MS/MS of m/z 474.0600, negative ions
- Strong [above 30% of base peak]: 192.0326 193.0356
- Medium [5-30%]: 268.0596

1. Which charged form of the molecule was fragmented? [M+Cl]-
2. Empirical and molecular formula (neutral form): C19H23BrFN3O3
3. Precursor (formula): C19H23BrClFN3O3-
4. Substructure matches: amide; lactam; benzene ring; piperidine; aryl fluoride; aryl bromide
5. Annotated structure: CC1CCNC(=O)C1NC(=O)C1CCCCN1C(=O)c1ccc(Br)c(F)c1
6. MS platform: Orbitrap ID-X
7. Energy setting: NCE 45%
